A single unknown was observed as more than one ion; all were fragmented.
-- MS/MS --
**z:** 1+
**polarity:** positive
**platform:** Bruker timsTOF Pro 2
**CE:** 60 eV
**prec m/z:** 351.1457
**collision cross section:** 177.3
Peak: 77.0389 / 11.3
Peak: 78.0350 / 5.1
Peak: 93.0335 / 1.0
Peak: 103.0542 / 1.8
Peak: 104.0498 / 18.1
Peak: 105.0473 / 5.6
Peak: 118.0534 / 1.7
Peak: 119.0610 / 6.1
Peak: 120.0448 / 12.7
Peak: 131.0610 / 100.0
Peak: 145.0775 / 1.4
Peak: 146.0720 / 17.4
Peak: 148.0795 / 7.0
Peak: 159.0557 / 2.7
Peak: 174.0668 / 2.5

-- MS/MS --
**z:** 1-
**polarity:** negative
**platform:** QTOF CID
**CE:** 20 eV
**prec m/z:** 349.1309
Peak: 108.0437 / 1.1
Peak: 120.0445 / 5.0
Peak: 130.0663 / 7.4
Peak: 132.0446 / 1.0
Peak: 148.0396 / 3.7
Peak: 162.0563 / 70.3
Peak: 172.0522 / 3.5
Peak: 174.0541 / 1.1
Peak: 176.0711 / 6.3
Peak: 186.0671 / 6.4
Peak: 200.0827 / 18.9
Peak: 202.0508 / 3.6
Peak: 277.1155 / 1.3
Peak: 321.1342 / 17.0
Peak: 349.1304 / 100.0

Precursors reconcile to 350.1384 from 351.1457 as [M+H]+, 350.1382 from 349.1309 as [M-H]-.
What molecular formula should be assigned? C19H18N4O3. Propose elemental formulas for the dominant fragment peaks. from the [M+H]+ precursor, 146.0720 C8H8N3+; 131.0610 C8H7N2+; 120.0448 C7H6NO+; 104.0498 C7H6N+; 77.0389 C6H5+. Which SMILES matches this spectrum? CC1Oc2ccccc2N(CC(=O)NCc2ccn3ccnc3c2)C1=O.
